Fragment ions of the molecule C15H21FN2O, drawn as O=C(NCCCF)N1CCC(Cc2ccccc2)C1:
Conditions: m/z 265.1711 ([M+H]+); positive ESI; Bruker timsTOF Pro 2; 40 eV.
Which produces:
91.0547	100
105.0705	13
115.0547	14
117.0702	73
130.0779	16
143.0863	14
145.1017	37
162.1282	20
Collision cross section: 162.2
